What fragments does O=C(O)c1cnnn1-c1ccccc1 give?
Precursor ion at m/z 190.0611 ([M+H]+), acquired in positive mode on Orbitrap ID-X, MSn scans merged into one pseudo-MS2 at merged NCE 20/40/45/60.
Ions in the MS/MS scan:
(190.061,100) [C9H8N3O2+]
(146.071,4) [C8H8N3+]
(117.057,6)
(116.049,2)
(105.045,6)
(95.049,28)
(92.049,3)
(91.054,20)
(89.038,3)
(79.054,2) [C6H7+]
(78.046,6) [C6H6+]
(77.038,10) [C6H5+]
(69.008,5)
(65.038,8)
(51.023,10)
